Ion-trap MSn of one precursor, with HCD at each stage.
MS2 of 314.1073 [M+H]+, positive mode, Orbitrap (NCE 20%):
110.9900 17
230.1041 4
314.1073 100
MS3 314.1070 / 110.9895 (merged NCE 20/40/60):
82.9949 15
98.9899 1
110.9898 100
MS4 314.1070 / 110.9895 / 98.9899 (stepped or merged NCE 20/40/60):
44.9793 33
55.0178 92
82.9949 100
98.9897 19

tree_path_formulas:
C15H16N5OS+, minus C10H13N5 gives C5H3OS+, minus C gives C4H3OS+
{"formula": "C15H15N5OS", "smiles": "O=C(c1cccs1)N1CCN(c2nnc3ccccn23)CC1", "name": "1-(THIOPHENE-2-CARBONYL)-4-{[1,2,4]TRIAZOLO[4,3-A]PYRIDIN-3-YL}PIPERAZINE"}
